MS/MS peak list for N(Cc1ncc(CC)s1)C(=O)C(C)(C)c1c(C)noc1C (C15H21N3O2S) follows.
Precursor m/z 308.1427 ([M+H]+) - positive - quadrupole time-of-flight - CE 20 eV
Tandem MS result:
308.143 100; 143.064 11; 138.092 82; 126.038 40; 96.081 4
Ion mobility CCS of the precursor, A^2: 175.1
